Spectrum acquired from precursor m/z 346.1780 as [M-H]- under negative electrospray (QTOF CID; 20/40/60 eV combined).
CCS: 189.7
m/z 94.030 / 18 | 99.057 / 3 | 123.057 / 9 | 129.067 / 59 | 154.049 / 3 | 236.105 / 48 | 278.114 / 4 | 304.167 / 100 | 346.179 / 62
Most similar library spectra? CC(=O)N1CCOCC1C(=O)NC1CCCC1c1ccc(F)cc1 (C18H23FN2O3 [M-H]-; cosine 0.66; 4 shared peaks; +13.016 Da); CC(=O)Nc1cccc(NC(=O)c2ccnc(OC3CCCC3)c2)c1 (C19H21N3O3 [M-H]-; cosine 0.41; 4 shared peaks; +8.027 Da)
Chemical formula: C18H25N3O4
Observed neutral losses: C2H2O (ketene) to 304.167
SMILES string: CC(=O)N1CCOCC1C(=O)NCc1cccnc1OC1CCCC1
Compound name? 4-acetyl-N-{[2-(cyclopentyloxy)pyridin-3-yl]methyl}morpholine-3-carboxamide
